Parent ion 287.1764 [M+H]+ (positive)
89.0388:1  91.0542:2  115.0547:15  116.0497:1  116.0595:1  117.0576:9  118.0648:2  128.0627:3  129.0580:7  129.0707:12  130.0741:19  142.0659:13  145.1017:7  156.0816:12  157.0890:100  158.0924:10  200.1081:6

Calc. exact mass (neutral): 286.1681. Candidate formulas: C15H27O3P (-2.3 ppm), C17H22N2O2 (+3.5 ppm), C12H22F4N2O (+8.0 ppm); 17 CHNOPSFCl formulas within 10 ppm. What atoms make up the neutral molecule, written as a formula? C17H22N2O2. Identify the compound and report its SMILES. c1c(C(C)(C)C)ccc2[nH]c(C(=O)NC(C=C)CO)cc12. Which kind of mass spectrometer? Bruker timsTOF Pro 2. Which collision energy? 60 eV.
